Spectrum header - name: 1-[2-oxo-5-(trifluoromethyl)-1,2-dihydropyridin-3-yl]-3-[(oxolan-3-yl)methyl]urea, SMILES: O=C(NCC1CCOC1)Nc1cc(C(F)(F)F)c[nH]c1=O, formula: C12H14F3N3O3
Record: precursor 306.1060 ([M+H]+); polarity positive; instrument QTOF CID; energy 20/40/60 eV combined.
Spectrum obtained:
large, > 30 %	141.027,179.043 [C6H6F3N2O+]
medium, 5–30 %	161.033 [C6H4F3N2+],205.022 [C7H4F3N2O2+]
small, ≤ 5 %	102.092 [C5H12NO+],114.015 [C5H2F2N+],149.033 [C5H4F3N2+],159.017 [C6H2F3N2+]
